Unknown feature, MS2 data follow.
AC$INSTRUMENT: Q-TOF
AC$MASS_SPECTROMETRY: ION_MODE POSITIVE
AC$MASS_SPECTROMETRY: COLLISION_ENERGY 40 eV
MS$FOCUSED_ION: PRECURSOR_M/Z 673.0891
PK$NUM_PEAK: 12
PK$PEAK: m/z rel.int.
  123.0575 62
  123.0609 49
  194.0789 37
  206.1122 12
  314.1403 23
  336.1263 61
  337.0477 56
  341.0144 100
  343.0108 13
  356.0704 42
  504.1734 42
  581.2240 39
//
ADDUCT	[2M+H]+
FORMULA	C15H13FN2O2S2
SMILES	CC(c1ccccc1F)S(=O)Cc1noc(-c2ccsc2)n1
